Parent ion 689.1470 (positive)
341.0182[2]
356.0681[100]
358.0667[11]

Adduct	[2M+Na]+
Formula	C15H15N3O4S
Instrument	Bruker timsTOF Pro 2
Collision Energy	40 eV
Ccs	241.9
